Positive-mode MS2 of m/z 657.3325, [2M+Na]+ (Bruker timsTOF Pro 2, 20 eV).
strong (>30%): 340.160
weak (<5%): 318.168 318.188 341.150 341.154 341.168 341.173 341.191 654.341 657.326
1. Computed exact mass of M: 317.1715
2. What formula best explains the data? C15H22F3N3O
